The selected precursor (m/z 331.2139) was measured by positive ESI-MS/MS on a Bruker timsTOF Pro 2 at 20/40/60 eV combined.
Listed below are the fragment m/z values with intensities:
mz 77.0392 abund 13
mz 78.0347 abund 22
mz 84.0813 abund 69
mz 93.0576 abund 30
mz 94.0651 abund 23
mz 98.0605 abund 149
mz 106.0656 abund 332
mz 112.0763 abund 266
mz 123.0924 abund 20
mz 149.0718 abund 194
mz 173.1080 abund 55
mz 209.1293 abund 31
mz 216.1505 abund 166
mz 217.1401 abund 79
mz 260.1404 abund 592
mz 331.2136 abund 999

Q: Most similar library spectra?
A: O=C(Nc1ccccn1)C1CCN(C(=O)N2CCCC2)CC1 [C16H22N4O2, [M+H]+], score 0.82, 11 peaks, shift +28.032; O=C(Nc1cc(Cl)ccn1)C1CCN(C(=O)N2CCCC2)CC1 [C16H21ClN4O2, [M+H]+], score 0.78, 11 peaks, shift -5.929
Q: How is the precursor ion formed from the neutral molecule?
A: [M+H]+
Q: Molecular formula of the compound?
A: C18H26N4O2
Q: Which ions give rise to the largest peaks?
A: 260.1404 C14H18N3O2+, 216.1505 C13H18N3+, 173.1080 C11H13N2+, 149.0718 C8H9N2O+, 112.0763 C6H10NO+, 106.0656 C7H8N+, 98.0605 C5H8NO+, 84.0813 C5H10N+
Q: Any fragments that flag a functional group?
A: 84.0813 = tetrahydropyridinium (piperidine type)
Q: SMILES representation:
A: O=C(NCCc1cccnc1)C1CCN(C(=O)N2CCCC2)CC1
